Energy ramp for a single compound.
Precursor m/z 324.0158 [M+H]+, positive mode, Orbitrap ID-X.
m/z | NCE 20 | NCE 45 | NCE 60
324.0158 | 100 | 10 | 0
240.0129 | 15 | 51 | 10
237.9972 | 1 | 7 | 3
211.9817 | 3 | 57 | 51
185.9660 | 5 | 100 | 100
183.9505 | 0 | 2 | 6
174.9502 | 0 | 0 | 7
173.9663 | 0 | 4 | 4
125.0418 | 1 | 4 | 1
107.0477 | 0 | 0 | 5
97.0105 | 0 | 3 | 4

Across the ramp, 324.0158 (C13H15BrN3S+) is the base peak at the low end and 185.9660 (C5H5BrN3+) at the high end.
Assign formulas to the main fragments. 240.0129 C9H11BrN3+; 211.9817 C7H7BrN3+; 185.9660 C5H5BrN3+
So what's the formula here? C13H14BrN3S
2D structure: Brc1cnc(N2CCC(c3ccsc3)CC2)nc1
